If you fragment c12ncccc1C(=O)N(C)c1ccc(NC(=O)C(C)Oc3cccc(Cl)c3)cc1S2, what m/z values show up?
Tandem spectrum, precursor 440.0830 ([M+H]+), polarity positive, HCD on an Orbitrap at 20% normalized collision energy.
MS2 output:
{"mz": [440.082, 258.069, 284.085, 155.026, 407.102, 257.061, 312.080, 225.089, 279.100, 280.108],
 "rel_int": [100, 49, 38, 20, 9, 5, 5, 4, 4, 2],
 "ann": ["C22H19ClN3O3S+", "C13H12N3OS+", "C15H14N3OS+", "C8H8ClO+", "C22H18ClN3O3+", "", "C16H14N3O2S+", "", "", "C16H14N3O2+"]}
